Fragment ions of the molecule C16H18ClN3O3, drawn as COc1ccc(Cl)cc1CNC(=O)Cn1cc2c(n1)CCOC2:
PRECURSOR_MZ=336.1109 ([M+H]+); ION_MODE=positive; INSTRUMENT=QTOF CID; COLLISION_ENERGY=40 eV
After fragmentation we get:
89.0389 5
91.0547 8
99.0000 3
125.0157 100
127.0315 16
137.0718 5
153.0220 4
155.0263 68
